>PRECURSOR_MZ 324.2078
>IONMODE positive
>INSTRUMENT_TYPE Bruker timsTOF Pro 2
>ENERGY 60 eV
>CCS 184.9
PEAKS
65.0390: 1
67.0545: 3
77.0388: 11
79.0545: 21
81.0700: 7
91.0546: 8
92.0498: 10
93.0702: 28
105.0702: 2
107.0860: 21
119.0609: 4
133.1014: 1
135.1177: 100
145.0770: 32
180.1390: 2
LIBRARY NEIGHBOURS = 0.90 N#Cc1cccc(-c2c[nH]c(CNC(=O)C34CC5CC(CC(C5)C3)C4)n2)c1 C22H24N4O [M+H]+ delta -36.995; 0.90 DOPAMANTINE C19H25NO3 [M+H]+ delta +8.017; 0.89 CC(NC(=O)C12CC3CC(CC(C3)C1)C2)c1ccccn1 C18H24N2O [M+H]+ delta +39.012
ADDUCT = [M+H]+
CANDIDATE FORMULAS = C20H25N3O (+2.4 ppm), C16H31ClFNO2 (-6.8 ppm), C13H22FN9 (+7.1 ppm); 16 CHNOPSFCl formulas within 10 ppm
FORMULA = C20H25N3O
PRECURSOR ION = C20H26N3O+
FRAGMENTS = 145.0770 C9H9N2+; 135.1177 C10H15+; 107.0860 C8H11+; 93.0702 C7H9+; 79.0545 C6H7+
DIAGNOSTIC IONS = 77.0388 = phenyl
SMILES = CC(NC(=O)C12CC3CC(CC(C3)C1)C2)c1nc2ccccc2[nH]1
